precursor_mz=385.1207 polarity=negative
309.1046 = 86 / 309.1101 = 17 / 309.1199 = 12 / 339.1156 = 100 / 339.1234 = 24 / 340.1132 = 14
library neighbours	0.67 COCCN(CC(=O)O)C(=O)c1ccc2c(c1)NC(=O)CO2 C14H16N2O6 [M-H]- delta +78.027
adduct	[M+HCOO]-
neutral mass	340.1223
formula	C19H17FN2O3
neutral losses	CH2O2 (formic acid from the adduct) to 339.1156
rdbe	12
smiles	O=C(Cc1coc(-c2ccc(F)cc2)n1)NC(CO)c1ccccc1
instrument	Bruker timsTOF Pro 2
collision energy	20 eV
ccs	194.8
